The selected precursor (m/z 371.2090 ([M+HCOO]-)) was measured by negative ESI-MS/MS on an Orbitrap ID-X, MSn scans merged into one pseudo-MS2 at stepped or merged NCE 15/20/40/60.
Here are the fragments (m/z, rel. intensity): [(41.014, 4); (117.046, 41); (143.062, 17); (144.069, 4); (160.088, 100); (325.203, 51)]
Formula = C19H26N4O
Fragments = 325.203 C19H25N4O-, 160.088 C9H10N3-, 117.046 C7H5N2-
Smiles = c1ccc2nc(C(C)NC(=O)NC3CCC4CCCC4C3)[nH]c2c1
